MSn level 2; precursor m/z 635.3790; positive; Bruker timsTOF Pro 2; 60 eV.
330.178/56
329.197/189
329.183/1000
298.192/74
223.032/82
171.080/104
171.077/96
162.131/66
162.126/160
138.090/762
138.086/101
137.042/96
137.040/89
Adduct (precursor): [2M+Na]+. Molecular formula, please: C17H26N2O3. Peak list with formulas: 329.183 C17H26N2NaO3+, 138.090 C6H13NNaO+. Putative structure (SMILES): COc1ccc(C)cc1C(C)NC(=O)N1CCCC1(C)CO. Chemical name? 2-(hydroxymethyl)-N-[1-(2-methoxy-5-methylphenyl)ethyl]-2-methylpyrrolidine-1-carboxamide.
